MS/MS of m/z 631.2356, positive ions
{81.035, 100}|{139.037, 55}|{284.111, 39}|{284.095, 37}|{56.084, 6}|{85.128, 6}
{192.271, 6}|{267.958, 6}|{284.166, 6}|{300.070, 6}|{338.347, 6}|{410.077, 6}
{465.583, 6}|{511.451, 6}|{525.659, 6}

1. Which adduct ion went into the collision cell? [2M+H]+
2. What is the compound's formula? C14H21NO5S
3. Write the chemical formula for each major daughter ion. 284.095 C13H18NO4S+, 81.035 C5H5O+
4. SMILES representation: COCc1ccc(C(=O)N2CCC(C)(C)S(=O)(=O)CC2)o1
5. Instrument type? Bruker timsTOF Pro 2
6. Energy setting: 60 eV
7. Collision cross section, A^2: 226.9
